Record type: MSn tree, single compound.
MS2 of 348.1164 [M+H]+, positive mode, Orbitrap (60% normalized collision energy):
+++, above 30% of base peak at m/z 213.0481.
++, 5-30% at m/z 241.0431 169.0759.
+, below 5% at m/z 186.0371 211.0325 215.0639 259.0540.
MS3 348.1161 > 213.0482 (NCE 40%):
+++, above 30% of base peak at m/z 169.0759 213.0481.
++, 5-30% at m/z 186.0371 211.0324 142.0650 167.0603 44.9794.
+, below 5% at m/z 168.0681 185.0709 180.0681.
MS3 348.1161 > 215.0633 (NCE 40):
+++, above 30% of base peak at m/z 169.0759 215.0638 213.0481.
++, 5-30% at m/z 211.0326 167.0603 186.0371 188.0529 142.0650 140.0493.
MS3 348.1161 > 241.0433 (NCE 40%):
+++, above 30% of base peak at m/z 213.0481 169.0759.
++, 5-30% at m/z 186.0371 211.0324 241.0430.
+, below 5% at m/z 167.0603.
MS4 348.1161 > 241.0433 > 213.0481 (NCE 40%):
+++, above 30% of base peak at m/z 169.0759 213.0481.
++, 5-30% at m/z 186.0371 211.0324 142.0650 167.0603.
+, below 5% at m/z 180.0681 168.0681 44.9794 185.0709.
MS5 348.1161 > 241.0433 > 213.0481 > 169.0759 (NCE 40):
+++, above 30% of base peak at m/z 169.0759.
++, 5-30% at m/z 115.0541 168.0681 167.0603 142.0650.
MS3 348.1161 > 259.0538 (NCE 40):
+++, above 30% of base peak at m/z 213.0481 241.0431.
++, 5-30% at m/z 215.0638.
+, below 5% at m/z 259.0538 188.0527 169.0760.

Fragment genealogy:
C20H18N3OS+ -(C8H9NO)-> C12H9N2S+
C20H18N3OS+ -(C8H7NO)-> C12H11N2S+
C20H18N3OS+ -(C7H9N)-> C13H9N2OS+ -(CO)-> C12H9N2S+ -(CS)-> C11H9N2+
1. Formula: C20H17N3OS
2. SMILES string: Cc1cccc2cc3c(N)c(C(=O)NCc4ccccc4)sc3nc12
